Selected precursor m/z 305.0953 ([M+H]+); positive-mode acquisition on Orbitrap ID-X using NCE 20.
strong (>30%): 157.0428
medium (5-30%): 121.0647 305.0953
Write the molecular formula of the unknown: C15H16N2O3S. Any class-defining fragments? 121.0647 = methoxybenzyl. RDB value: 9. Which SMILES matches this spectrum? COc1ccc(CC(=O)Nc2nc(C)c(C(C)=O)s2)cc1.
